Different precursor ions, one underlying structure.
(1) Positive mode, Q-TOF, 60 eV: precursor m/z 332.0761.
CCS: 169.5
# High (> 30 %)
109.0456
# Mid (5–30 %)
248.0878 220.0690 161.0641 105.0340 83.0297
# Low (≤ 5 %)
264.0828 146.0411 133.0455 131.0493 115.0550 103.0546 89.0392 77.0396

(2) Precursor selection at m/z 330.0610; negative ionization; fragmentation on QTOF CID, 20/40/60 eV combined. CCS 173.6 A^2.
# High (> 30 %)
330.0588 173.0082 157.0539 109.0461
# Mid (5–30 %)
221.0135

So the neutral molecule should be 331.0688 from 332.0761 as [M+H]+; 331.0683 from 330.0610 as [M-H]-.
Formula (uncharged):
C17H14FNO3S
Which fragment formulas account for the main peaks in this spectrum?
from the [M+H]+ precursor, 109.0456 C7H6F+
Canonical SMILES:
O=S(=O)(Cc1cccc(F)c1)Cc1cc(-c2ccccc2)on1
